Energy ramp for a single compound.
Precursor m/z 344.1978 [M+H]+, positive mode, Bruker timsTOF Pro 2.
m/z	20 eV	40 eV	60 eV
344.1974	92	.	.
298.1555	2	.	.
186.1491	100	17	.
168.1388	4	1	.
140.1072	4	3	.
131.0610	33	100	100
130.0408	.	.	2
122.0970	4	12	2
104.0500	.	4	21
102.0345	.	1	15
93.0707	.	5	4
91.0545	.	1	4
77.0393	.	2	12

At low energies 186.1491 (C10H20NO2+) dominates the spectrum; 131.0610 (C8H7N2+) does so at high energies.
FRAGMENTS: 186.1491 C10H20NO2+; 131.0610 C8H7N2+; 122.0970 C8H12N+; 104.0500 C7H6N+; 102.0345 C7H4N+; 77.0393 C6H5+
FORMULA: C19H25N3O3
SMILES: CCOC1CC(O)C12CCN(C(=O)CNc1ccc(C#N)cc1)CC2
